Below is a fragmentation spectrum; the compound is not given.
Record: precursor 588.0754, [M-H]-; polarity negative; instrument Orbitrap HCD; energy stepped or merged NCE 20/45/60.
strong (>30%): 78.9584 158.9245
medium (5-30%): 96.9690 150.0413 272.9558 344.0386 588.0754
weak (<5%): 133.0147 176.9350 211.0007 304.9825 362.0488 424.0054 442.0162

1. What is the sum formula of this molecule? C16H25N5O15P2
2. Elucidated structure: CC1OC(OP(=O)(O)OP(=O)(O)OCC2OC(n3cnc4c(=O)nc(N)[nH]c43)C(O)C2O)C(O)C(O)C1O
3. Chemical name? GDP-L-fucose
4. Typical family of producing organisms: Hominidae
